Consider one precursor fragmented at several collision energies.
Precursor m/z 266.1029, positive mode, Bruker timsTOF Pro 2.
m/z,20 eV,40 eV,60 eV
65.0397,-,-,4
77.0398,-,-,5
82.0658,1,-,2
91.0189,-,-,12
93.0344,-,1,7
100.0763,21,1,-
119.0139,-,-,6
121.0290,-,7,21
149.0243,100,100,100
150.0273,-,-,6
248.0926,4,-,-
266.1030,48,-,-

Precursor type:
[M+H]+
Key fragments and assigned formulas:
149.0243 C8H5O3+; 121.0290 C7H5O2+; 100.0763 C5H10NO+; 91.0189 C6H3O+
Neutral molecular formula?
C13H15NO5
SMILES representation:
O=C(c1cccc2c1OCO2)N1CC(O)CC1CO
